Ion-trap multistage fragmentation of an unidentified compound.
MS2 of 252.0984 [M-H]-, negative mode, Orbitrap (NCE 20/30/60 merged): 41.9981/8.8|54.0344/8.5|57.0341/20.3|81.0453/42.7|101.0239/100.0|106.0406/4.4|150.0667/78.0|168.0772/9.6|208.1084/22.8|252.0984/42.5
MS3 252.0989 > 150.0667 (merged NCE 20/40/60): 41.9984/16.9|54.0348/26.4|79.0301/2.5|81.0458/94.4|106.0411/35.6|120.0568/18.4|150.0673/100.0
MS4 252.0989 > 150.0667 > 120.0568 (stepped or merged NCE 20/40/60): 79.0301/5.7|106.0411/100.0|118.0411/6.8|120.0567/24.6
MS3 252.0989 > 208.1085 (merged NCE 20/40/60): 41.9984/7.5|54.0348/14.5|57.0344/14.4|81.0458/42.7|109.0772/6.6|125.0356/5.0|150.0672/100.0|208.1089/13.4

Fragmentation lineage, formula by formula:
C11H14N3O4- -(C4H6O3)-> C7H8N3O- -(CH2O)-> C6H6N3-
C11H14N3O4- -(CO2)-> C10H14N3O2-
Formula	C11H15N3O4
Smiles	Cc1cn[nH]c1C(=O)N1CCOCC1CC(=O)O
